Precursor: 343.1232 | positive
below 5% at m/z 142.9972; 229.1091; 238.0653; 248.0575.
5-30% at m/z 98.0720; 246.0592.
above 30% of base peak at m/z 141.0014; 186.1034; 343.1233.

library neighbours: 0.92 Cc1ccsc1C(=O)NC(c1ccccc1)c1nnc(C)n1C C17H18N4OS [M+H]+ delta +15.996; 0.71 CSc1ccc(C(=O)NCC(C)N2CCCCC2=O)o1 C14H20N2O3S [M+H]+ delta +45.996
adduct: [M+H]+
formula: C17H18N4O2S
fragments: 246.0592 C13H12NO2S+, 229.1091 C12H13N4O+, 186.1034 C11H12N3+, 141.0014 C6H5O2S+, 98.0720 C4H8N3+
smiles: COc1ccsc1C(=O)NC(c1ccccc1)c1nnc(C)n1C
instrument: Bruker timsTOF Pro 2
collision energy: 20 eV
ccs: 180.3
